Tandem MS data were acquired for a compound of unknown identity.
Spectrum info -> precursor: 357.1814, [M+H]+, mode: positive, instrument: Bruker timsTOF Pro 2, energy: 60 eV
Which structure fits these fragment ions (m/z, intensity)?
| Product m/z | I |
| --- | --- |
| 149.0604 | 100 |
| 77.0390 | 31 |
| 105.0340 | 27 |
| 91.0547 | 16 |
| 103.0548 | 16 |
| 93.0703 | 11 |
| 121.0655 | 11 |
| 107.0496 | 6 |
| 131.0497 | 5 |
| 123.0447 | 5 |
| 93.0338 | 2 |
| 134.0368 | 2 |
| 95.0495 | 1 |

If [M+H]+ is correct, the neutral compound is 357.1814 - 1.0073 = 356.1741 Da.
Elemental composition C20H24N2O4 (+1.4 ppm, RDBE 10), picked from 61 formulas within 10 ppm.
How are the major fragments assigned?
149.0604 C9H9O2+, loss of C11H16N2O2
121.0655 C8H9O+, loss of C12H16N2O3
105.0340 C7H5O+, loss of C13H20N2O3
103.0548 C8H7+, loss of C12H18N2O4
93.0703 C7H9+, loss of C13H16N2O4
91.0547 C7H7+, loss of C13H18N2O4; benzyl/tropylium
77.0390 C6H5+, loss of C14H20N2O4; phenyl
Substructure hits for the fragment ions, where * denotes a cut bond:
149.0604 *Cc1cccc2c1OCCO2
On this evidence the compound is 3-{[(2S,4R)-1-[(2,3-dihydro-1,4-benzodioxin-5-yl)methyl]-4-methoxypyrrolidin-2-yl]methoxy}pyridine (C20H24N2O4), SMILES C1C(OC)CN(Cc2cccc3c2OCCO3)C1COc1cccnc1.
